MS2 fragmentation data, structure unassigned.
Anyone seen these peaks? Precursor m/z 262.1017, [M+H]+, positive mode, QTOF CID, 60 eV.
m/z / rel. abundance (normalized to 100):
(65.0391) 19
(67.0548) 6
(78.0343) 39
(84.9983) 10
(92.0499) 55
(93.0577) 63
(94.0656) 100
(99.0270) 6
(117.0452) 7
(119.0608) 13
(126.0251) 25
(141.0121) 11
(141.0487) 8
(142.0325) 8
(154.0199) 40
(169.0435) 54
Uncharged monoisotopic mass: 261.0936
Molecular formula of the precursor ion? C13H16N3OS+
From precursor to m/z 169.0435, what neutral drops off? C6H7N
Which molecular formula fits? C13H15N3OS
Which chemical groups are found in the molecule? amide; pyridine; thiazole
Proposed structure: CCc1nc(NC(=O)c2ccc(C)nc2)sc1C
Structure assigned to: N-(4-ethyl-5-methyl-1,3-thiazol-2-yl)-6-methylpyridine-3-carboxamide
